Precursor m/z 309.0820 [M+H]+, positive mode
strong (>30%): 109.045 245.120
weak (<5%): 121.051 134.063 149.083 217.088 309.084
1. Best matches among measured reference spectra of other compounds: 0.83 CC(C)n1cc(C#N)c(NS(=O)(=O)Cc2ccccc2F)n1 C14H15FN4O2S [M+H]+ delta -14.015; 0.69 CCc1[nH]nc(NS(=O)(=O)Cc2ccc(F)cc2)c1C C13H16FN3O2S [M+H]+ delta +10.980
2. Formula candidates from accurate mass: C13H13FN4O2S (+1.3 ppm), C8H16F4N4S2 (-1.7 ppm), C7H18ClFN4O4S (+8.4 ppm); 66 CHNOPSFCl formulas within 10 ppm
3. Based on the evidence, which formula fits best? C13H13FN4O2S
4. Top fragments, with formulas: 121.051 C5H5N4+; 109.045 C7H6F+
5. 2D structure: CCn1ncc(C#N)c1NS(=O)(=O)Cc1ccccc1F
6. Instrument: Bruker timsTOF Pro 2
7. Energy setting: 20 eV
8. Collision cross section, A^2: 165.8
